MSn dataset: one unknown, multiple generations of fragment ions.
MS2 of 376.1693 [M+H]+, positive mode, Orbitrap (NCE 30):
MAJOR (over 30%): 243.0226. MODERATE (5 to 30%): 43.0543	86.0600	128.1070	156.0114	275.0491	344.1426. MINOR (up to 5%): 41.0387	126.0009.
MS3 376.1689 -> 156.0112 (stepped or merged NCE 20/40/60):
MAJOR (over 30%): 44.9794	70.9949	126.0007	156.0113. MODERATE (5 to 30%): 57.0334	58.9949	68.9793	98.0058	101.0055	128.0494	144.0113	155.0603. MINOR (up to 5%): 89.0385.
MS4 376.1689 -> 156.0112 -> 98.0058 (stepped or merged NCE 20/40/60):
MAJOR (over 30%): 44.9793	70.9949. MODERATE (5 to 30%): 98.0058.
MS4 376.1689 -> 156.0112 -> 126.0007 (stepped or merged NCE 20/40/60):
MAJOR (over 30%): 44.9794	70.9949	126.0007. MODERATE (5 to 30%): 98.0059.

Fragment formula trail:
C19H26N3O3S+ -(C13H20N2O)-> C6H6NO2S+ -(C2H2O2)-> C4H4NS+
C19H26N3O3S+ -(C13H20N2O)-> C6H6NO2S+ -(CH2O)-> C5H4NOS+
formula: C19H25N3O3S
smiles: CCCN(CCC)C(=O)c1ccc(NC(=O)c2scnc2COC)cc1
